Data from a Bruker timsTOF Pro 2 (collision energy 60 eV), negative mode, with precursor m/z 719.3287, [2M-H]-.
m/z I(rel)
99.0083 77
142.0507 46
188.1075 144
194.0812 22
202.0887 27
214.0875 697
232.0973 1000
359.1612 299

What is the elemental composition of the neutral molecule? C19H24N2O5. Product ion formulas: 359.1612 C19H23N2O5-, 214.0875 C13H12NO2-, 188.1075 C12H14NO-, 142.0507 C6H8NO3-, 99.0083 C4H3O3-. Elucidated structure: CCc1ccccc1N1CC(C(=O)N2CCOC(CC(=O)O)C2)CC1=O.
